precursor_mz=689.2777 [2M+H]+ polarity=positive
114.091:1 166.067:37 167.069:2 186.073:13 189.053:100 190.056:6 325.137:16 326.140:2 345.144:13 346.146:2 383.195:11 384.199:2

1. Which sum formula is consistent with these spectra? C16H19F3N2O3
2. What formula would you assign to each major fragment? 189.053 C9H8F3O+, 186.073 C9H10F2NO+
3. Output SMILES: COc1ccc(CNC(=O)NC2CC3CCC2O3)c(C(F)(F)F)c1
4. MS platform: Bruker timsTOF Pro 2
5. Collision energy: 60 eV
6. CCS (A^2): 255.2
